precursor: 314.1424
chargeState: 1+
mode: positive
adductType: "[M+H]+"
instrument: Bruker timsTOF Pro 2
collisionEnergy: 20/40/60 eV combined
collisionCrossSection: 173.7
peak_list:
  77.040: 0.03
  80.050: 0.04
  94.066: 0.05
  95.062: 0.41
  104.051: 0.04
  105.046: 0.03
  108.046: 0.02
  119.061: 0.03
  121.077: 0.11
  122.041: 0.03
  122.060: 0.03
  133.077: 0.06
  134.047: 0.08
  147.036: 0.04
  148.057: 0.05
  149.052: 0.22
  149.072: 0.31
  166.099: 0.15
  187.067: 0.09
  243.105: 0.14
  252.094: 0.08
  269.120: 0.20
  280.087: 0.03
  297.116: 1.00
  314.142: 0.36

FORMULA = C16H16FN5O
SMILES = Cn1cc(C2CN(c3cccc(F)c3C#N)CC2C(N)=O)cn1
